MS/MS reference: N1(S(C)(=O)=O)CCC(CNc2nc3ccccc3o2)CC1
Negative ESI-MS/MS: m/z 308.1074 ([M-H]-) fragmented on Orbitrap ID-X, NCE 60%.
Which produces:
133.040 100 C7H5N2O-
132.033 97 C7H4N2O-
230.130 24 C13H16N3O-
93.996 16 CH4NO2S-
78.985 6 CH3O2S-
63.962 4 O2S-
118.030 2 C7H4NO-
